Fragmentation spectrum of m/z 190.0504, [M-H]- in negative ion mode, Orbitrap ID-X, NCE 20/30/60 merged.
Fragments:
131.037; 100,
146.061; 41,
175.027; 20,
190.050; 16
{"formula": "C10H9NO3", "rdbe": "7", "groups": "carboxylic acid, methoxy, benzene ring, indole", "name": "5-Methoxy-1H-indole-3-carboxylic acid", "smiles": "COc1ccc2[nH]cc(C(=O)O)c2c1"}
